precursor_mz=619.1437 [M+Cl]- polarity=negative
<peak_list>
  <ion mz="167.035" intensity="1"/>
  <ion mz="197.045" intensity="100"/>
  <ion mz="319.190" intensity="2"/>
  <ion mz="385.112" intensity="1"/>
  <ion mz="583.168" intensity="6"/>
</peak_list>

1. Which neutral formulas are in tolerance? C26H32O15 (+0.3 ppm), C22H35Cl2FN6O5S (-1.3 ppm), C21H29F4N6O7P (-4.9 ppm); 396 CHNOPSFCl formulas within 5 ppm
2. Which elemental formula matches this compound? C26H32O15
3. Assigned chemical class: Tannins / Hydrolyzable tannins
4. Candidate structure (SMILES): COc1cc(C(=O)OCC2(O)COC(OC3C(Oc4ccc(O)cc4)OC(CO)C(O)C3O)C2O)cc(OC)c1O
5. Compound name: Seguinoside F
6. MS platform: Orbitrap ID-X
7. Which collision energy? NCE 20%
